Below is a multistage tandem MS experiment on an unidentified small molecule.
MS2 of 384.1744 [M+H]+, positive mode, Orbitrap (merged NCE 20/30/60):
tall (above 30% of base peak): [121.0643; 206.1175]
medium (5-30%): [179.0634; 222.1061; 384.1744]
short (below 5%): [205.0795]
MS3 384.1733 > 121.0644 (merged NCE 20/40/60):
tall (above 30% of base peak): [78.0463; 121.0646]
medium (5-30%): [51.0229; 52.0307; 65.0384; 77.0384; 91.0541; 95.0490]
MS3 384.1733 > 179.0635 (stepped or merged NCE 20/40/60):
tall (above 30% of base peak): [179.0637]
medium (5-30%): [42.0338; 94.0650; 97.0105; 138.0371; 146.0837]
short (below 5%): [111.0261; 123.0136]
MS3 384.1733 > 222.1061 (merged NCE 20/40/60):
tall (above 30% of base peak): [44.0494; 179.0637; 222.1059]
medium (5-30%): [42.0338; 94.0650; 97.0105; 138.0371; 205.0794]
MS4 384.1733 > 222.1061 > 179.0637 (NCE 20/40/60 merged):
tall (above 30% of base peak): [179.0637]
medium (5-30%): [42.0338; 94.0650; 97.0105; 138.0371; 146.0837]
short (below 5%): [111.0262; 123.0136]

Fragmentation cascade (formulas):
C21H26N3O2S+ -(C13H17N3OS)-> C8H9O+
C21H26N3O2S+ -(C12H15NO2)-> C9H11N2S+
C21H26N3O2S+ -(C10H10O2)-> C11H16N3S+ -(C2H5N)-> C9H11N2S+
{"formula": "C21H25N3O2S", "smiles": "COc1ccc(CCC(=O)NCCn2nc(C)c(-c3cccs3)c2C)cc1"}
